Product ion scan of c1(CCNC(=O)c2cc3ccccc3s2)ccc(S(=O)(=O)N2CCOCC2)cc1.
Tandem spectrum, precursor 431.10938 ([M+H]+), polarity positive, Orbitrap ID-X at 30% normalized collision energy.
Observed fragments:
> 30 %:
86.05988 [C4H8NO+], 161.00543 [C9H5OS+], 167.01605 [C8H7O2S+]
5–30 %:
70.06502 [C4H8N+], 131.06023, 135.02618 [C8H7S+], 151.06268, 166.03218 [C8H8NOS+], 280.07922 [C17H14NOS+], 296.07398, 297.09055 [C13H17N2O4S+], 344.04059 [C17H14NO3S2+], 431.10843 [C21H23N2O4S2+]
≤ 5 %:
105.06985 [C8H9+], 210.02191 [C9H8NO3S+], 237.07327
